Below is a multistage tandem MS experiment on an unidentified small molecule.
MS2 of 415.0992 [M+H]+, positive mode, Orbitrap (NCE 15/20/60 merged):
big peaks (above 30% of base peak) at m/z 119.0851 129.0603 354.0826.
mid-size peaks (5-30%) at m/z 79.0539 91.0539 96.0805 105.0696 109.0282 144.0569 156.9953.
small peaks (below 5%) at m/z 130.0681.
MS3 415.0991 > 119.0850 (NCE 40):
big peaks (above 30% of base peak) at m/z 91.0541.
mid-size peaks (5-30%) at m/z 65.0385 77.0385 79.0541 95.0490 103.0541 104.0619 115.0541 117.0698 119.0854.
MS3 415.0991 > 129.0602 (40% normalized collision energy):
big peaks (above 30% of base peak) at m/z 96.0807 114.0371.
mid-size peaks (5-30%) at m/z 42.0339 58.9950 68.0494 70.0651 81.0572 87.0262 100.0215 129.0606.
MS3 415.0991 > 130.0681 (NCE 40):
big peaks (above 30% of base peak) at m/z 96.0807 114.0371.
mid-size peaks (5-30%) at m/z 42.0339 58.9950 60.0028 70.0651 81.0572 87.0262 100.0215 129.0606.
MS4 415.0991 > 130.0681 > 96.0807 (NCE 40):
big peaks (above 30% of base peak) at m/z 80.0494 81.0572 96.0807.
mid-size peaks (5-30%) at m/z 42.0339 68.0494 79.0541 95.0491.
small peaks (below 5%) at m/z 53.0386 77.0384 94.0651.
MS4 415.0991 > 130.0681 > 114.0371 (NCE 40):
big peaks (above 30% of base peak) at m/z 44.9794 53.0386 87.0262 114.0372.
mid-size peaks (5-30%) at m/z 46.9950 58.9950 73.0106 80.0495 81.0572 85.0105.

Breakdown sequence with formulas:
C17H23N2O6S2+ -(C8H12N2O6S2)-> C9H11+
C17H23N2O6S2+ -(C11H12NO6S)-> C6H11NS+
C17H23N2O6S2+ -(C11H11NO6S)-> C6H12NS+ -(H2S)-> C6H10N+
C17H23N2O6S2+ -(C11H11NO6S)-> C6H12NS+ -(CH4)-> C5H8NS+
1. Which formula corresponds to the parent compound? C17H22N2O6S2
2. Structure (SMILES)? CC1(C)SCCN(S(=O)(=O)c2ccc(OCC#CCO)cc2)C1C(=O)NO
3. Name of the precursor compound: Apratastat
